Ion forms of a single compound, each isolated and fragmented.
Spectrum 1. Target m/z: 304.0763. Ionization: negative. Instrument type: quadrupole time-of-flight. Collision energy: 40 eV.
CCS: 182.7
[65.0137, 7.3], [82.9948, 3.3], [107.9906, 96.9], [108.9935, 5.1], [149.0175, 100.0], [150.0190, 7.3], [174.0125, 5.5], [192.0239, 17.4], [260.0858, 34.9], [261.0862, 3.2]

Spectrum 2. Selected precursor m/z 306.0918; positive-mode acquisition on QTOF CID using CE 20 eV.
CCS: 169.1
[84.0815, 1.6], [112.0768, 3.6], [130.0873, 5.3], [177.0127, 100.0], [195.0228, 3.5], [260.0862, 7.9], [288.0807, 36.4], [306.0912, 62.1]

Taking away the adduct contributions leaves 305.0836 from 304.0763 as [M-H]-; 305.0845 from 306.0918 as [M+H]+.
1. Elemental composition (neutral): C14H15N3O3S
2. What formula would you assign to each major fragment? from the [M-H]- precursor, 260.0858 C13H14N3OS-; 192.0239 C8H6N3OS-; 174.0125 C8H4N3S-; 149.0175 C7H5N2S-; 65.0137 C3HN2-
3. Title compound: 1-[5-(thiophen-2-yl)-1H-pyrazole-3-carbonyl]piperidine-3-carboxylic acid
4. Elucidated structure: [nH]1nc(C(=O)N2CCCC(C(=O)O)C2)cc1-c1cccs1
